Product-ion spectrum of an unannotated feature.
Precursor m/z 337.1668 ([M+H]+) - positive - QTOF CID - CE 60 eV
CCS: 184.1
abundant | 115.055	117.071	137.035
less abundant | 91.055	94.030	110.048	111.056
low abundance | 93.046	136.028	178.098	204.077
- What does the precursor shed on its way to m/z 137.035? C13H16N2
- Structurally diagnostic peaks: 91.055 = benzyl/tropylium
- Composition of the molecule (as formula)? C19H20N4O2
- Proposed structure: N#CCCCOc1cccnc1NC(=O)NC1CCc2ccccc21
